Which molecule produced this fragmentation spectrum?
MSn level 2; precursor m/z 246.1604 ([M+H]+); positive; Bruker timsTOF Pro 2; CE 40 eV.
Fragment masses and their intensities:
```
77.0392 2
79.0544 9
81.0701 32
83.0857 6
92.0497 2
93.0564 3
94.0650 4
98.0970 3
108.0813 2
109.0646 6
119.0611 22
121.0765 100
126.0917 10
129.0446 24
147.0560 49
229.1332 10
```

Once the [M+H]+ adduct is accounted for, M = 246.1604 - 1.0073 = 245.1531 Da.
6 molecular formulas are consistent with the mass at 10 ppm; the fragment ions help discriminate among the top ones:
C14H19N3O +1.3 ppm, 99%
C11H20FN3O2 -3.4 ppm, 26%
C7H16FN9 +7.6 ppm, 71%
The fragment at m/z 147.0560 argues against C7H16FN9, since only C14H19N3O gives a fit, namely C8H7N2O+.
Going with C14H19N3O here - most fragments fit it, +1.3 ppm off, RDBE 7.
Main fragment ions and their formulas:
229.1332 C14H17N2O+, loss of ammonia (H3N)
147.0560 C8H7N2O+, loss of C6H13N
129.0446 C8H5N2+, loss of C6H15NO
126.0917 C7H12NO+, loss of C7H8N2
121.0765 C7H9N2+, loss of C7H11NO
119.0611 C7H7N2+, loss of C7H13NO
81.0701 C6H9+, loss of C8H11N3O
Substructures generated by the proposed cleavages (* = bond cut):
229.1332 *C1CCCC(C(=O)N2CCc3ccncc32)C1
147.0560 *C(=O)N1CCc2ccncc21
126.0917 *C(=O)C1CCCC(N)C1
121.0765 *N1CCc2ccncc21
Record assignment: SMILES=NC1CCCC(C(=O)N2CCc3ccncc32)C1; formula=C14H19N3O
